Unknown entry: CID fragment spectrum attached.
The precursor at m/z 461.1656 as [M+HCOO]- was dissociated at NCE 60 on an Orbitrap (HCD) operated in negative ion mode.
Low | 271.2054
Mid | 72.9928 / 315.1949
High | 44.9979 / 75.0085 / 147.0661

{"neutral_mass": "416.1682", "formula": "C19H28O10", "rdbe": "6", "class": "Organic oxygen compounds > Organooxygen compounds > Carbohydrates and carbohydrate conjugates", "smiles": "CCC(C)(O)C(O)C(=O)OCc1ccc(OC2OC(CO)C(O)C(O)C2O)cc1"}
